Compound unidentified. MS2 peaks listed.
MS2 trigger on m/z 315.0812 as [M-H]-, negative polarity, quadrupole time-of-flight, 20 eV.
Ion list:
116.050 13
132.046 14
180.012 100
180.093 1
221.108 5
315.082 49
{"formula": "C16H16N2O3S", "groups": "alcohol; nitrile; sulfonamide; benzene ring", "smiles": "Cc1cc(C#N)ccc1S(=O)(=O)NC(CO)c1ccccc1", "name": "4-cyano-N-(2-hydroxy-1-phenylethyl)-2-methylbenzene-1-sulfonamide"}
